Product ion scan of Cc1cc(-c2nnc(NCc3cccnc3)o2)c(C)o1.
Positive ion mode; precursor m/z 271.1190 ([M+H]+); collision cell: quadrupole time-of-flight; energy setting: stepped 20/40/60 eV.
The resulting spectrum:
abundant, >30% at m/z 93.057 [C6H7N+], 92.050 [C6H6N+], 135.056 [C7H7N2O+], 271.119 [C14H15N4O2+].
less abundant, 5-30% at m/z 137.071 [C7H9N2O+], 110.060, 123.045, 107.061 [C6H7N2+].
Collision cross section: 172.1
